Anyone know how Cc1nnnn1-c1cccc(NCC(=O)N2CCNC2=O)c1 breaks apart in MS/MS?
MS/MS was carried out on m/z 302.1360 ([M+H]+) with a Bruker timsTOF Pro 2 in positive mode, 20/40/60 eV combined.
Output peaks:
big peaks (over 30%): 160.087 [C9H10N3+], 132.068 [C8H8N2+] | mid-size peaks (5 to 30%): 188.083 [C10H10N3O+], 147.079, 133.075 [C8H9N2+], 131.061 [C8H7N2+], 127.051 [C5H7N2O2+], 92.050 [C6H6N+] | small peaks (up to 5%): 302.137 [C13H16N7O2+], 259.120, 256.120, 146.072 [C8H8N3+], 119.061 [C7H7N2+], 105.051, 104.050 [C7H6N+], 87.056 [C3H7N2O+]
